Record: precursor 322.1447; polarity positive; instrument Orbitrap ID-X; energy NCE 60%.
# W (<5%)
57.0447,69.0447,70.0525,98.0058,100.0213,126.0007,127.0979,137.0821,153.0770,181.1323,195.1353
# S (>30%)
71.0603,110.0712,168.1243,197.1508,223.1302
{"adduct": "[M+H]+", "neutral_mass": "321.1372", "precursor_ion": "C13H20N7OS+", "fragments": "223.1302 C9H15N6O+, 197.1508 C8H17N6+, 168.1243 C7H14N5+", "formula": "C13H19N7OS", "rdbe": "8", "groups": "urea; thiophene", "smiles": "CN(C)c1nc(CNC(=O)Nc2cccs2)nc(N(C)C)n1"}
